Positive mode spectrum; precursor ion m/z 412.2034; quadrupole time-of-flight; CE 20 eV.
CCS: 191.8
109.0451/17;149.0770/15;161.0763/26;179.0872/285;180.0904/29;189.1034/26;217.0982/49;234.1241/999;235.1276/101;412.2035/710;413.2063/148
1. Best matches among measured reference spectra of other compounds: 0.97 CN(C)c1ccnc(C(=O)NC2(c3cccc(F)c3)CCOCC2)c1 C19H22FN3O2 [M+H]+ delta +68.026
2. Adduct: [M+H]+
3. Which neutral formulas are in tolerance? C17H31ClF5NO2 (-0.5 ppm), C23H26FN3O3 (+0.7 ppm), C20H27F2N3O4 (-2.0 ppm), C16H23F2N9O2 (+4.5 ppm), C24H24F3N3 (+9.5 ppm); 92 CHNOPSFCl formulas within 10 ppm
4. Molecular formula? C23H26FN3O3
5. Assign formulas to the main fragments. 234.1241 C12H16N3O2+, 179.0872 C11H12FO+
6. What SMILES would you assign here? C(=O)(NC1(c2ccc(F)cc2)CCOCC1)C1CCN(C(=O)c2cccnc2)CC1
7. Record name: N-[4-(4-fluorophenyl)oxan-4-yl]-1-(pyridine-3-carbonyl)piperidine-4-carboxamide
